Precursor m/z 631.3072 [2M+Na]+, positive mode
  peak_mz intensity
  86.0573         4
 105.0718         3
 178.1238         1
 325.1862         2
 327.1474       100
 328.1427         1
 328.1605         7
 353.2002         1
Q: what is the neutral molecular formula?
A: C17H21FN2O2
Q: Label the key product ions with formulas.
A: 327.1474 C17H21FN2NaO2+
Q: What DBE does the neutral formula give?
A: 8
Q: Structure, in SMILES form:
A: O=C(C1CC(O)CN1)N1CC2(CCCC2)c2c(F)cccc21
Q: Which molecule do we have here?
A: 5-({4'-fluoro-1',2'-dihydrospiro[cyclopentane-1,3'-indol]-1'-yl}carbonyl)pyrrolidin-3-ol
Q: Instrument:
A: Bruker timsTOF Pro 2
Q: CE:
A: 60 eV
Q: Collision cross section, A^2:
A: 251.1
